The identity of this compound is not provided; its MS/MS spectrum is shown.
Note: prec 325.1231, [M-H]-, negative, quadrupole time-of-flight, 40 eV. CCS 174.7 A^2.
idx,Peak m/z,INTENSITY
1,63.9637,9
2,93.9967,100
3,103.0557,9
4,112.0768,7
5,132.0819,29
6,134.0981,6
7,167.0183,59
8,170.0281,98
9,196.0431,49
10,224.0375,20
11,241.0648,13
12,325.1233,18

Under [M-H]-, neutral M equals 325.1231 + 1.0073 = 326.1304 Da.
At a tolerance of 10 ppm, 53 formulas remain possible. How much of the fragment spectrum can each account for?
C15H22N2O4S +1.1 ppm, 100%
C14H20FN4O2P -1.3 ppm, 89%
C9H23N6O3PS +4.2 ppm, 100%
Result: C15H22N2O4S (+1.1 ppm, RDBE 6). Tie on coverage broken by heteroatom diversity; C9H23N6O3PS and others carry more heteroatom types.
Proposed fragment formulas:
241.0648 C10H13N2O3S-, loss of C5H8O
224.0375 C10H10NO3S-, loss of C5H11NO
196.0431 C9H10NO2S-, loss of C6H11NO2
170.0281 C7H8NO2S-, loss of C8H13NO2
167.0183 C8H7O2S-, loss of C7H14N2O2
132.0819 C9H10N-, loss of C6H11NO4S
103.0557 C8H7-, loss of C7H14N2O4S
93.9967 CH4NO2S-, loss of C14H17NO2
63.9637 O2S-, loss of C15H21N2O2
Candidate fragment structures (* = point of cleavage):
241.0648 *NC(=O)CCc1ccc(S(=O)(=O)NC)cc1
224.0375 *C(=O)CCc1ccc(S(=O)(=O)NC)cc1
196.0431 *CCc1ccc(S(=O)(=O)NC)cc1
170.0281 *c1ccc(S(=O)(=O)NC)cc1
The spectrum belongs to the C15H22N2O4S compound CNS(=O)(=O)c1ccc(CCC(=O)NCC2CCOC2)cc1.
